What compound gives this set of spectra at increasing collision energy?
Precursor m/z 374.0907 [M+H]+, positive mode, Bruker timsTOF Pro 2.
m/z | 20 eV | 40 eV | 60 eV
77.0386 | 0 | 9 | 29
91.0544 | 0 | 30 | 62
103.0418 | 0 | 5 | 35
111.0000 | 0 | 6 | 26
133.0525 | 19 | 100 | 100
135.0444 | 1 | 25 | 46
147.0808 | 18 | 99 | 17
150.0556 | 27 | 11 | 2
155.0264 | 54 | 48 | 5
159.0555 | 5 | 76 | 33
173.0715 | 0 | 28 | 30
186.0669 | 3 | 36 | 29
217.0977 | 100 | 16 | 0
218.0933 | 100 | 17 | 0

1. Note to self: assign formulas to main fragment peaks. 218.0933 C11H12N3O2+; 186.0669 C10H8N3O+; 159.0555 C9H7N2O+; 155.0264 C8H8ClO+; 150.0556 C8H8NO2+; 135.0444 C8H7O2+; 111.0000 C6H4Cl+; 91.0544 C7H7+
2. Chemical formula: C18H16ClN3O4
3. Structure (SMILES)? COc1ccc(-c2nonc2NC(=O)C(C)Oc2ccccc2Cl)cc1
